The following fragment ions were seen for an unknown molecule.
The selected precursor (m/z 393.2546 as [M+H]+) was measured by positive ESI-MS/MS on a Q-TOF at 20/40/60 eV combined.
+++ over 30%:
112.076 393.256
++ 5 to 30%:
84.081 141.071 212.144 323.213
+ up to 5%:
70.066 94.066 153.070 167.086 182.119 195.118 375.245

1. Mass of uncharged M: 392.2464
2. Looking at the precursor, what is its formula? C25H33N2O2+
3. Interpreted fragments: 212.144 C15H18N+, 112.076 C6H10NO+, 84.081 C5H10N+
4. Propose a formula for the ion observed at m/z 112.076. C6H10NO+
5. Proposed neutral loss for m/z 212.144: C10H15NO2
6. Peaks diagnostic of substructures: 84.081 = tetrahydropyridinium (piperidine type), 70.066 = pyrrolinium (proline/pyrrolidine immonium)
7. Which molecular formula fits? C25H32N2O2
8. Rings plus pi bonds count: 11
9. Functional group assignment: amide; benzene ring; piperidine; pyrrolidine
10. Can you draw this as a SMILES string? CCCC(=O)N1CCC(C(=O)N2CCCC2Cc2cccc3ccccc23)CC1
